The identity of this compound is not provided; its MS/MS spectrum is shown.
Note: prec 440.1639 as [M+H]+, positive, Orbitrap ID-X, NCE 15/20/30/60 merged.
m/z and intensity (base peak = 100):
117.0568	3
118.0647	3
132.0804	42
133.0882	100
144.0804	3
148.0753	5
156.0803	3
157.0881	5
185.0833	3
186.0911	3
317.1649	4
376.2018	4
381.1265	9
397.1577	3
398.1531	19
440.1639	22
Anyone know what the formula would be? C23H25N3O4S. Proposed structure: CCc1noc(NC(C)=O)c1-c1ccc(C)c(S(=O)(=O)N2CCCc3ccccc32)c1. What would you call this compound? N-{3-ETHYL-4-[4-METHYL-3-(1,2,3,4-TETRAHYDROQUINOLINE-1-SULFONYL)PHENYL]-1,2-OXAZOL-5-YL}ACETAMIDE.
